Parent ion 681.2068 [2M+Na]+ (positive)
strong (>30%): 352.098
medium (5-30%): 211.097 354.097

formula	C18H19NO3S
fragments	352.098 C18H19NNaO3S+
rdbe	10
instrument	Bruker timsTOF Pro 2
collision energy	stepped 20/40/60 eV
ccs	256.6
